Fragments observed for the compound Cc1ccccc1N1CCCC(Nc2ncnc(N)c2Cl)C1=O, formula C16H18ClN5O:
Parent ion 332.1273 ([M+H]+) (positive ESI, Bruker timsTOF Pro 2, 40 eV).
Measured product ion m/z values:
peak 118.066 / 3 C8H8N+
peak 145.028 / 13 C4H6ClN4+
peak 158.097 / 2 C11H12N+
peak 160.113 / 100 C11H14N+
peak 161.083 / 3 C8H9N4+
peak 188.107 / 4 C12H14NO+
peak 197.059 / 14 C8H10ClN4+
peak 332.128 / 3 C16H19ClN5O+
